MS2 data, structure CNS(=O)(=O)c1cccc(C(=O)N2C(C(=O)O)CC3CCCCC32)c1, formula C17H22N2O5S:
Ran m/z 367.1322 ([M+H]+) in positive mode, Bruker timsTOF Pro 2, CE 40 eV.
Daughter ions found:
79.054 2 C6H7+
81.070 2 C6H9+
105.034 5 C7H5O+
107.085 2 C8H11+
120.044 2 C7H6NO+
121.028 2 C7H5O2+
122.060 9 C7H8NO+
124.112 12 C8H14N+
168.996 14 C7H5O3S+
170.027 9 C7H8NO2S+
198.022 100 C8H8NO3S+
200.020 6
